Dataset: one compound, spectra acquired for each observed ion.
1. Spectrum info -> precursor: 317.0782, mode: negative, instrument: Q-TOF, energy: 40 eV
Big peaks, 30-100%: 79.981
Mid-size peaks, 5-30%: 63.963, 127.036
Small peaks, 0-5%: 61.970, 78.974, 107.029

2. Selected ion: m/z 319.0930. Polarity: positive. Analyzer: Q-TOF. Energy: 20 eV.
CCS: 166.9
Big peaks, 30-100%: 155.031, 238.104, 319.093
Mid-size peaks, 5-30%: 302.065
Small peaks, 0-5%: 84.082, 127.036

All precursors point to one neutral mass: 318.0855 from 317.0782 as [M-H]-; 318.0857 from 319.0930 as [M+H]+.
Identify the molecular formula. C13H16F2N2O3S. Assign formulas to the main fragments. from the [M-H]- precursor, 127.036 C7H5F2-; 79.981 H2NO2S-; 78.974 HNO2S-; 63.963 O2S-; 61.970 NOS-. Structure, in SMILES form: C1C(S(N)(=O)=O)CCCN1C(=O)c1ccc(C(F)F)cc1.
